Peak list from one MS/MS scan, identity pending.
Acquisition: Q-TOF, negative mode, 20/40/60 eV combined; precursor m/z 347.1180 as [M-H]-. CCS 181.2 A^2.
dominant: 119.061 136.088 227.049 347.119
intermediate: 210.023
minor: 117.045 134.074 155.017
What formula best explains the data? C16H20N4O3S
Structure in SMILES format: CS(=O)(=O)c1ccc(CNC(=O)NC2CCCc3cn[nH]c32)cc1
